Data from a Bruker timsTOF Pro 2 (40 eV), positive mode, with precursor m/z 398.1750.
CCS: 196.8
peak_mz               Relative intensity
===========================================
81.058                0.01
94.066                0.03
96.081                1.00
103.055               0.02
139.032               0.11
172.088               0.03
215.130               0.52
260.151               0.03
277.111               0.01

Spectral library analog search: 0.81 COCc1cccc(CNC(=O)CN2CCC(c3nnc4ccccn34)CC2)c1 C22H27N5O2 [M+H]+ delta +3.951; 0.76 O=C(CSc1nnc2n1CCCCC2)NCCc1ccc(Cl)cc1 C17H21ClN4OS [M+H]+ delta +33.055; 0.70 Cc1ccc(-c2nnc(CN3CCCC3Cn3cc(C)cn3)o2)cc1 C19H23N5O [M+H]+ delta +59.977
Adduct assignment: [M+H]+
Possible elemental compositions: C11H27N9O3S2 (-0.3 ppm), C21H24ClN5O (+2.0 ppm), C16H32NO6PS (-2.7 ppm), C22H19N7O (+6.6 ppm), C23H27NO3S (-8.7 ppm); 100 CHNOPSFCl formulas within 10 ppm
Best-fit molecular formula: C21H24ClN5O
Molecular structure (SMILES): CC(NC(=O)CN1CCC(c2nnc3ccccn23)CC1)c1ccccc1Cl
